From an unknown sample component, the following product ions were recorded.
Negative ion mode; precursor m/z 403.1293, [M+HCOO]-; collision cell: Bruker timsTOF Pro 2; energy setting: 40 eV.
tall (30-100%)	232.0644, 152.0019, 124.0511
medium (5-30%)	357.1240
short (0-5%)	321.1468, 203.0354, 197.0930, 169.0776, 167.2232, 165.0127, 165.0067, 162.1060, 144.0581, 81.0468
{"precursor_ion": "C18H20ClN6O3-", "formula": "C17H19ClN6O", "name": "N-{[1-(3-chloro-5-cyanopyridin-2-yl)piperidin-4-yl]methyl}-1-methyl-1H-pyrazole-4-carboxamide", "smiles": "Cn1cc(C(=O)NCC2CCN(c3ncc(C#N)cc3Cl)CC2)cn1"}
